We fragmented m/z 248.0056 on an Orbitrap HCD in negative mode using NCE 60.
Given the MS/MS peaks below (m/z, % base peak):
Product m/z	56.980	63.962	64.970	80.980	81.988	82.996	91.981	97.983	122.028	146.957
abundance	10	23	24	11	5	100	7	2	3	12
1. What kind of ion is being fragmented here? [M-H]-
2. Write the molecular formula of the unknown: C8H11NO4S2
3. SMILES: CCN(C)S(=O)(=O)c1csc(C(=O)O)c1
